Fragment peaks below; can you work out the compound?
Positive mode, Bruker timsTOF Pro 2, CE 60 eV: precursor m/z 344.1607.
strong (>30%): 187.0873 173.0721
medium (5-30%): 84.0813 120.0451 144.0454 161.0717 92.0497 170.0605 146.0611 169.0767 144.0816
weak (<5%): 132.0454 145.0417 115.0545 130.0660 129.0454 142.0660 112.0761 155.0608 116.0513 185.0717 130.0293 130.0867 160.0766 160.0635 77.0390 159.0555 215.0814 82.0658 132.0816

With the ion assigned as [M+H]+, the free molecule has mass 344.1607 - 1.0073 = 343.1534.
Formula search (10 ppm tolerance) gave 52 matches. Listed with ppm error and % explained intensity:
C18H21N3O4 +0.6 ppm, 97%
C11H21N9O2S -1.4 ppm, 93%
C12H22N7O3P +3.6 ppm, 95%
C11H18FN9O3 +5.1 ppm, 93%
C16H18FN7O -6.6 ppm, 98%
Parsimony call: C18H21N3O4 (+0.6 ppm, RDBE 10) beats C16H18FN7O, which covers the fragments equally but needs more heteroatom kinds.
The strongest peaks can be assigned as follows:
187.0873 C11H11N2O+, loss of C7H11NO3
173.0721 C10H9N2O+, loss of C8H13NO3
144.0454 C9H6NO+, loss of C9H16N2O3
120.0451 C7H6NO+, loss of C11H16N2O3
84.0813 C5H10N+, loss of C13H12N2O4
Fragment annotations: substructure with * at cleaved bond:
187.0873 *CCCc1nc2ccccc2c(=O)[nH]1
173.0721 *CCc1nc2ccccc2c(=O)[nH]1
84.0813 *N1CCC(*)(C)C1
Best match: [nH]1c(CCCC(=O)N2CCC(C)(C(=O)O)C2)nc2ccccc2c1=O [C18H21N3O4]
